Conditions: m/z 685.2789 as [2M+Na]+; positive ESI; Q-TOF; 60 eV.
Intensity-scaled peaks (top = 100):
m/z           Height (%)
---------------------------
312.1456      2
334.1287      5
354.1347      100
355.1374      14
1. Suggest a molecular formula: C16H18FN5O2
2. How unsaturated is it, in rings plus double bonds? 10
3. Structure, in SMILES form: COc1ncccc1C(=O)NCC1CC(F)CN1c1cccnn1
